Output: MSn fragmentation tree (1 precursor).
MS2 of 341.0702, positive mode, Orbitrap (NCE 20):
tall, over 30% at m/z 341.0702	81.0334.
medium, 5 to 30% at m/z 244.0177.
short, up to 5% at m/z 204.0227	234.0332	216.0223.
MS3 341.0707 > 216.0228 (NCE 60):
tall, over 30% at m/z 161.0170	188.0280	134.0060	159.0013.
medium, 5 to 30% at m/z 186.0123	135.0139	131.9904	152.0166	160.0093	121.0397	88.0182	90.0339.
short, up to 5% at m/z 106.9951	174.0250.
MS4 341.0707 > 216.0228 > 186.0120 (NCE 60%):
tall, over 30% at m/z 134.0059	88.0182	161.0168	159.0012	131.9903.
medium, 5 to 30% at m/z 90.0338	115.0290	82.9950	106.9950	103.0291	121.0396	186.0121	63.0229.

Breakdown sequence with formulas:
C16H13N4O3S+ -(C6H7NO2)-> C10H6N3OS+ -(CH2O)-> C9H4N3S+
ADDUCT	[M+H]+
FORMULA	C16H12N4O3S
SMILES	O=C(Cn1cnc2c(sc3ncccc32)c1=O)NCc1ccco1
